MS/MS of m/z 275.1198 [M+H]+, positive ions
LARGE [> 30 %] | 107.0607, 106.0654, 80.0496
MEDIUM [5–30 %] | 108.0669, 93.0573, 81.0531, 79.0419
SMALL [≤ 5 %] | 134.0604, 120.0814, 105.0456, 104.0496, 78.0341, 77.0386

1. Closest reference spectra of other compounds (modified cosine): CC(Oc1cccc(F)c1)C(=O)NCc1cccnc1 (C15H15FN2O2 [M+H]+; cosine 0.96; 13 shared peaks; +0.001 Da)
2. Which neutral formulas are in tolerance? C16H19O2P (+0.9 ppm), C15H15FN2O2 (+2.8 ppm), C14H20ClFO2 (-3.9 ppm), C9H17F3N2O4 (-5.5 ppm); 24 CHNOPSFCl formulas within 10 ppm
3. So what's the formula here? C15H15FN2O2
4. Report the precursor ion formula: C15H16FN2O2+
5. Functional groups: amide; benzene ring; pyridine; aryl fluoride
6. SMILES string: CC(Oc1ccc(F)cc1)C(=O)NCc1ccncc1
7. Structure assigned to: 2-(4-fluorophenoxy)-N-[(pyridin-4-yl)methyl]propanamide
8. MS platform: Bruker timsTOF Pro 2
9. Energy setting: 60 eV
10. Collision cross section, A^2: 164.7
